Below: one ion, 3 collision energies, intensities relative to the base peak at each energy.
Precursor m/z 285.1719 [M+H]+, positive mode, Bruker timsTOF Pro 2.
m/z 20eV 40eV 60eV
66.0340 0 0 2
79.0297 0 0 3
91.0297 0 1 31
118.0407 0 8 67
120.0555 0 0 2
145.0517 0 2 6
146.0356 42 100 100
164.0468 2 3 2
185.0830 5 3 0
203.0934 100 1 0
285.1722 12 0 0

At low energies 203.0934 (C10H11N4O+) dominates the spectrum; 146.0356 (C7H4N3O+) does so at high energies.
Annotate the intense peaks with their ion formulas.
203.0934 C10H11N4O+, 146.0356 C7H4N3O+, 118.0407 C6H4N3+
Which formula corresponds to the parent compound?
C16H20N4O
Connectivity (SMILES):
O=C(c1cn2cccnc2n1)N(C1CCCCC1)C1CC1
